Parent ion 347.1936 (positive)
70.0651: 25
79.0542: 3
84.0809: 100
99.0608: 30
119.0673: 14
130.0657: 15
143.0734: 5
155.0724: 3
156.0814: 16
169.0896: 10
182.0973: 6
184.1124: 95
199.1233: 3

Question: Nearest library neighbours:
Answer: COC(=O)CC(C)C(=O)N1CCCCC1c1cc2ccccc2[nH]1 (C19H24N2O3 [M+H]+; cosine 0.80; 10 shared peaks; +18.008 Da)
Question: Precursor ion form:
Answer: [M+H]+
Question: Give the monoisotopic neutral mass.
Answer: 346.1857
Question: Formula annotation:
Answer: C20H24F2N2O
Question: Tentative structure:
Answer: O=C(C1CCCC(F)(F)C1)N1CCCCC1c1cc2ccccc2[nH]1
Question: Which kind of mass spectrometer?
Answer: Bruker timsTOF Pro 2
Question: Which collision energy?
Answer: 40 eV
Question: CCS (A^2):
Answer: 180.4
